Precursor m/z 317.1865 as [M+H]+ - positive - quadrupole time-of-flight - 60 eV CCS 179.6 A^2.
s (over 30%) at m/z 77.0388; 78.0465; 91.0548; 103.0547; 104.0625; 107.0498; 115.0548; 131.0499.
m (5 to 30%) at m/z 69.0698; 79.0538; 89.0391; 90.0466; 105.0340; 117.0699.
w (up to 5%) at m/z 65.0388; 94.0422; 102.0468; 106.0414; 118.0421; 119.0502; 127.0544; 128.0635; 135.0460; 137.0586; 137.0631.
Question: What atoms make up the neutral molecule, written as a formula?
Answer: C18H24N2O3
Question: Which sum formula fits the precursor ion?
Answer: C18H25N2O3+
Question: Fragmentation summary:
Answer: 104.0625 C8H8+; 103.0547 C8H7+; 78.0465 C6H6+
Question: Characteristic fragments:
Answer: 107.0498 = hydroxybenzyl, 91.0548 = benzyl/tropylium, 77.0388 = phenyl
Question: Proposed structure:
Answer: O(CC#C)c1cc(CNC(=O)N(C)CC2CCC2)ccc1OC
